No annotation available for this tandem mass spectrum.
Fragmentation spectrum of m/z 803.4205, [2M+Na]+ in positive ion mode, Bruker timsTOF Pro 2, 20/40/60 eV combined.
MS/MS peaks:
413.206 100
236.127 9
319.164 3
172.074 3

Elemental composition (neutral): C21H30N2O5
Proposed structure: CC(C)(C)C(=O)N1CCC(C(=O)NC(C)(COc2ccccc2)C(=O)O)CC1
